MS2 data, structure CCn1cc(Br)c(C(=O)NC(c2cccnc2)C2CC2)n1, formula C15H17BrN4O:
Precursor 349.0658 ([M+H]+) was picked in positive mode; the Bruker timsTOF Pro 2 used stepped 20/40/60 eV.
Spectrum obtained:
strong (>30%): 349.0666 [C15H18BrN4O+] 130.0656 [C9H8N+] 132.0813 [C9H10N+] 117.0578 [C8H7N+] 200.9662 [C6H6BrN2O+] 172.9349 [C4H2BrN2O+]
medium (5-30%): 115.0547 [C9H7+]
weak (<5%): 103.0546 [C8H7+]
CCS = 181.5
